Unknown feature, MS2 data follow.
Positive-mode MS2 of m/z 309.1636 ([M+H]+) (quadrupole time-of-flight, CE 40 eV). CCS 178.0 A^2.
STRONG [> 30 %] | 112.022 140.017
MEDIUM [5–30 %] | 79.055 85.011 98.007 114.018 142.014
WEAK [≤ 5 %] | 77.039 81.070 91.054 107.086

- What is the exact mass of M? 308.1558
- Composition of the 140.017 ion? C6H6NOS+
- Molecular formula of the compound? C16H24N2O2S
- Elucidated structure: CCOC1CC(NC(=O)CCc2cscn2)C12CCCC2
